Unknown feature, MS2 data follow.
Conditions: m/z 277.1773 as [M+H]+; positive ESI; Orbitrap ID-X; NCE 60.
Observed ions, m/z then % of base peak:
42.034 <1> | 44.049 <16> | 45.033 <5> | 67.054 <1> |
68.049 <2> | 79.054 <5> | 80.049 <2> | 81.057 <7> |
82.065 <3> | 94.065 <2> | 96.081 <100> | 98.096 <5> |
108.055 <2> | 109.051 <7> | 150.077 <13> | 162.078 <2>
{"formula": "C13H20N6O", "smiles": "COCC1(CNc2cc(C)nc3ncnn23)CCCN1"}
